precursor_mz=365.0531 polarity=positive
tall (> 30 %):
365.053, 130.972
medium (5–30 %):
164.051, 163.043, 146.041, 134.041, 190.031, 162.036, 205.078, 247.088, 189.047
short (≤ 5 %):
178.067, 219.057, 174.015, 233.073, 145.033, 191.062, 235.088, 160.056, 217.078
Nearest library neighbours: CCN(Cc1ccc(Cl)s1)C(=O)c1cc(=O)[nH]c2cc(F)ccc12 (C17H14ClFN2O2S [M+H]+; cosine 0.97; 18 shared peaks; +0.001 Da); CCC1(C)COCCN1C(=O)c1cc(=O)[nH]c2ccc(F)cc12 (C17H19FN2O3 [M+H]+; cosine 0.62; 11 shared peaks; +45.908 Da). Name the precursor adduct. [M+H]+. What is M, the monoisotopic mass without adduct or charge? 364.0449. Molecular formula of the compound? C17H14ClFN2O2S. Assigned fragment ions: 164.051 C9H7FNO+, 146.041 C9H5FN+, 134.041 C8H5FN+. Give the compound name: N-[(5-chlorothiophen-2-yl)methyl]-N-ethyl-6-fluoro-2-oxo-1,2-dihydroquinoline-4-carboxamide. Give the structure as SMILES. CCN(Cc1ccc(Cl)s1)C(=O)c1cc(=O)[nH]c2ccc(F)cc12. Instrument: Bruker timsTOF Pro 2. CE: stepped 20/40/60 eV. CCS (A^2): 179.6.
